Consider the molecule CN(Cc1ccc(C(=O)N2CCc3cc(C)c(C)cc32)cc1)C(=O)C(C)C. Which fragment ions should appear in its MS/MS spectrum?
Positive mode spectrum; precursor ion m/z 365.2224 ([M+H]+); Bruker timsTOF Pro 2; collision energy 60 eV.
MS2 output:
strong (>30%): 148.0766 146.0973 131.0738 119.0848 105.0342 91.0547 90.0471
medium (5-30%): 118.0422
CCS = 193.2
